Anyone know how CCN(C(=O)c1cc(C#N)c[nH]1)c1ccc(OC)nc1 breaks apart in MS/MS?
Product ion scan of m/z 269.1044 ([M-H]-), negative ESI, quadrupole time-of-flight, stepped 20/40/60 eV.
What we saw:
mass	90.0225	91.0303	108.0327	109.0170	118.0172	121.0408	136.0643	156.0328	182.0362	183.0437	195.0674	198.0675	224.0341	225.0409	226.0498	241.0731	253.0733	269.1044
Relative	12	65	4	4	2	37	6	3	5	17	2	100	3	3	3	5	4	62
annotation	C5H2N2-	C5H3N2-	-	-	C6H2N2O-	C6H5N2O-	C7H8N2O-	-	-	-	C11H7N4-	C11H8N3O-	C11H4N4O2-	C11H5N4O2-	C11H6N4O2-	C12H9N4O2-	C13H9N4O2-	C14H13N4O2-
